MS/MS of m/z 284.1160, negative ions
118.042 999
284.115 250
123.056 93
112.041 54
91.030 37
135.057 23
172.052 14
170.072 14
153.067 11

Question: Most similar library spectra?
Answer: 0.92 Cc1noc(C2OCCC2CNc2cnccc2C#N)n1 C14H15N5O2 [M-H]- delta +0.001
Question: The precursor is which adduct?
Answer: [M-H]-
Question: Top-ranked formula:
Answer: C14H15N5O2
Question: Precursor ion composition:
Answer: C14H14N5O2-
Question: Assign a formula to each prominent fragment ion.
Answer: 123.056 C6H7N2O-; 118.042 C6H4N3-; 112.041 C5H6NO2-
Question: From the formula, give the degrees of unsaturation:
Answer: 10
Question: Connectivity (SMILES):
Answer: Cc1noc(C2OCCC2CNc2cccnc2C#N)n1
Question: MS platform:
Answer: Bruker timsTOF Pro 2
Question: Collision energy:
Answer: stepped 20/40/60 eV
Question: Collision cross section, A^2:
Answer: 169.4
